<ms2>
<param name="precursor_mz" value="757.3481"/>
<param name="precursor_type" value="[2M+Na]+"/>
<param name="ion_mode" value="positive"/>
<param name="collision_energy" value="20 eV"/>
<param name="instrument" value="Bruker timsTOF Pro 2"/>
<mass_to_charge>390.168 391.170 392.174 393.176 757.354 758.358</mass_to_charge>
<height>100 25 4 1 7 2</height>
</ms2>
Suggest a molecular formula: C22H25NO4.
